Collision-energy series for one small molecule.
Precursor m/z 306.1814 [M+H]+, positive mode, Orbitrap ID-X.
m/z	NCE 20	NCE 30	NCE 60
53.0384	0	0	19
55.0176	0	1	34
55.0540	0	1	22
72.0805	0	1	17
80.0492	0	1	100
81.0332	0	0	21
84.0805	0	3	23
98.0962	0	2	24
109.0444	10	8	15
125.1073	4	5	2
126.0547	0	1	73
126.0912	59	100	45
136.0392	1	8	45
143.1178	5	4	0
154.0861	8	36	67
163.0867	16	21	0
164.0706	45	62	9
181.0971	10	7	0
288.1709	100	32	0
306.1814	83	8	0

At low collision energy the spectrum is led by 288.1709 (C16H22N3O2+); at high energy, 80.0492 (C5H6N+) takes over.
1. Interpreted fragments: 288.1709 C16H22N3O2+; 181.0971 C9H13N2O2+; 164.0706 C9H10NO2+; 163.0867 C9H11N2O+; 154.0861 C8H12NO2+; 136.0392 C7H6NO2+; 126.0912 C7H12NO+; 126.0547 C6H8NO2+
2. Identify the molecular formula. C16H23N3O3
3. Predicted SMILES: c1(OCC)cccc(CC(=O)NC2CCC(=O)NC2(C)C)n1
